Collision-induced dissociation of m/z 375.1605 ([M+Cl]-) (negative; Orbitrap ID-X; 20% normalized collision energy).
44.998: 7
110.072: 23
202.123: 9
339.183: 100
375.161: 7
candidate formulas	C13H30Cl2N6 (+0.6 ppm), C12H24N10S (+1.4 ppm), C19H24N4O2 (+3.4 ppm), C9H22F2N10O2 (+4.6 ppm); 18 CHNOPSFCl formulas within 5 ppm
formula	C19H24N4O2
fragments	339.183 C19H23N4O2-, 202.123 C13H16NO-, 110.072 C5H8N3-
smiles	Cc1cc(NC(=O)NC2CC3(CCCC3)Oc3ccccc32)n(C)n1
